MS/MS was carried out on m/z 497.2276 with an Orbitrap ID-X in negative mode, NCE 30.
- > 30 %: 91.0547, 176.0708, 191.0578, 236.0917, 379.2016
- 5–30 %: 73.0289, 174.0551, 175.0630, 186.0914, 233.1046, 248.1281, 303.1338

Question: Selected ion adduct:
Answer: [M-H]-
Question: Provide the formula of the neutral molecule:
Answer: C27H34N2O7
Question: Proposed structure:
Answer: CCOC(=O)C(CCc1ccccc1)NC(C)C(=O)N1Cc2cc(OC)c(OC)cc2CC1C(=O)O
Question: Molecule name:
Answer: Moexipril
